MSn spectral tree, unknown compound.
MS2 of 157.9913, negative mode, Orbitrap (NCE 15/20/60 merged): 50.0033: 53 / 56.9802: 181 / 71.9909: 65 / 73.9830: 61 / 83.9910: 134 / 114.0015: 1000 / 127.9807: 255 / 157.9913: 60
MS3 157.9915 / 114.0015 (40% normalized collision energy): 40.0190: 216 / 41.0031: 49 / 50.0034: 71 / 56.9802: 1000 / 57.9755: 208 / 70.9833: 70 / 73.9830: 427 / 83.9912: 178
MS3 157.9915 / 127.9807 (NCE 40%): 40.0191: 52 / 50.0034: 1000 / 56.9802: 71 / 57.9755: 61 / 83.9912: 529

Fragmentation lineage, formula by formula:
C5H4NO3S-, minus CO2 gives C4H4NOS-
C5H4NO3S-, minus CH2O gives C4H2NO2S-
1. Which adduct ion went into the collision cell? [M-H]-
2. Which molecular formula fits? C5H5NO3S
3. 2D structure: c1(C(=O)O)csc(CO)n1
